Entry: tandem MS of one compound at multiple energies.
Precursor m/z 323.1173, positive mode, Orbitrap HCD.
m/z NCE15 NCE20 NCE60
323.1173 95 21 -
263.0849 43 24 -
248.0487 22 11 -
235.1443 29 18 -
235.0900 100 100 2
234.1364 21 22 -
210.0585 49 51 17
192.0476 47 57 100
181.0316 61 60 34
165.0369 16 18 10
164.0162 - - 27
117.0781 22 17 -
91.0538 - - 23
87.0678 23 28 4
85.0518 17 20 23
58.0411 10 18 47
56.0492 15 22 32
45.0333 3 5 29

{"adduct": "[M+H]+", "fragments": "248.0487 C11H10N3O2S+, 87.0678 C4H9NO+, 56.0492 C3H6N+, 45.0333 C2H5O+", "formula": "C14H18N4O3S", "name": "N-(2-methoxyethyl)-2-(4-oxo-5,6,7,8-tetrahydro[1]benzothieno[2,3-d][1,2,3]triazin-3(4H)-yl)acetamide", "smiles": "COCCNC(=O)Cn1nnc2sc3c(c2c1=O)CCCC3"}
